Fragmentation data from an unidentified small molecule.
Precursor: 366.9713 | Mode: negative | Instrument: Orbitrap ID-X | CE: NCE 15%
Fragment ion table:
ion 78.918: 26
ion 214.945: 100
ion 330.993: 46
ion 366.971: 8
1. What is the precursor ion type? [M+Cl]-
2. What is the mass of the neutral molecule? 332.0008
3. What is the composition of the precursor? C11H13BrClN2O5-
4. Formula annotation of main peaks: 330.993 C11H12BrN2O5-; 214.945 C6H4BrN2O2-; 78.918 Br-
5. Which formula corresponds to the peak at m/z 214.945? C6H4BrN2O2-
6. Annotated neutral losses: ClH (hydrogen chloride) to 330.993
7. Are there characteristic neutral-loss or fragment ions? 78.918 = bromide
8. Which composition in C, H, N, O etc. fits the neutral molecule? C11H13BrN2O5
9. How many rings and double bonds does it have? 6
10. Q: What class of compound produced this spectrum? Pyrimidine nucleosides / Pyrimidine 2-deoxyribonucleosides
11. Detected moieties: alcohol; pyrimidine
12. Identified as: Brivudine
13. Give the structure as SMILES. O=c1[nH]c(=O)n(C2CC(O)C(CO)O2)cc1C=CBr
